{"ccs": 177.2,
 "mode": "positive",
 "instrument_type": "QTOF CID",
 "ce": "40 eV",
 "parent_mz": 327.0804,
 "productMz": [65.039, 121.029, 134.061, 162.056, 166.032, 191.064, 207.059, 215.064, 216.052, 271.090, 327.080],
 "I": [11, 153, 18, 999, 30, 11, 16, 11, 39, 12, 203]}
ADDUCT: [M+H]+
NEUTRAL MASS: 326.0725
FORMULA: C17H14N2O3S
SMILES: Cc1nc(Oc2ccc3c(c2)OCO3)c2c3c(sc2n1)CCC3
